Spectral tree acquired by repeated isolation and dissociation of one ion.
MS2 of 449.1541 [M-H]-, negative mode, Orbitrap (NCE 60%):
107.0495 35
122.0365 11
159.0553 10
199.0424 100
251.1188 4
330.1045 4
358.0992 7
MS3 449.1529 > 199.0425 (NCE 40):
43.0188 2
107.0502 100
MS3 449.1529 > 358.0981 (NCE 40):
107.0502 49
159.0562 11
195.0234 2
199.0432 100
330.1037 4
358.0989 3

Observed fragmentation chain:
C25H25N2O4S- -(C16H14N2O)-> C9H11O3S-
C25H25N2O4S- -(C7H7)-> C18H18N2O4S-
Formula: C25H26N2O4S
Smiles: CCOc1ccc(C)cc1S(=O)(=O)Nc1ccc2c(c1)CCC(=O)N2Cc1ccccc1
